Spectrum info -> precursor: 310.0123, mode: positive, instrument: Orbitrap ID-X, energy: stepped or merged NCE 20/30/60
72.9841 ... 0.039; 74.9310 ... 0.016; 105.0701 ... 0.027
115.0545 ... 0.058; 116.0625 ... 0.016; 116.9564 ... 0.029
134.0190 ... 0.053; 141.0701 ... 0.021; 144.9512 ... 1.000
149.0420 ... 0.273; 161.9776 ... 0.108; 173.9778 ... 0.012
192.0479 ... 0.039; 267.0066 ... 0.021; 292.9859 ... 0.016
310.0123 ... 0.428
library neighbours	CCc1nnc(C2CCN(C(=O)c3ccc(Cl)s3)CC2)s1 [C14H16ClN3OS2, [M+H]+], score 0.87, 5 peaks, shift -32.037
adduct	[M+H-H2O]+
candidate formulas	C14H14ClNO2S2 (+0.4 ppm), C7H11ClF4N3O3P (-2.1 ppm), C8H9F3N5O2PS (-3.3 ppm); 48 CHNOPSFCl formulas within 5 ppm
formula	C14H14ClNO2S2
precursor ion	C14H13ClNOS2+
smiles	C1CCC(O)(CNC(=O)c2ccc(Cl)s2)c2ccsc21
